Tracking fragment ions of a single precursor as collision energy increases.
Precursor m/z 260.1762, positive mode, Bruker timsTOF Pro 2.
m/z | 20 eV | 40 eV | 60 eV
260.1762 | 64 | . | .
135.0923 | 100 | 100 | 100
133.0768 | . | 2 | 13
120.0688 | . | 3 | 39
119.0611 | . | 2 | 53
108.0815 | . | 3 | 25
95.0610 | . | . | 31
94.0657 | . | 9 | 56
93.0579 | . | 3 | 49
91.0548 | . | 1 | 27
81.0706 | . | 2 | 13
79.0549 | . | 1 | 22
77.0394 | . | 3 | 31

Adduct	[M+H]+
Fragments	135.0923 C8H11N2+; 133.0768 C8H9N2+; 120.0688 C7H8N2+; 119.0611 C7H7N2+; 108.0815 C7H10N+; 95.0610 C5H7N2+; 94.0657 C6H8N+; 93.0579 C6H7N+
Formula	C15H21N3O
Smiles	Cn1ncc2c1CCCC2NC(=O)C1CC=CCC1
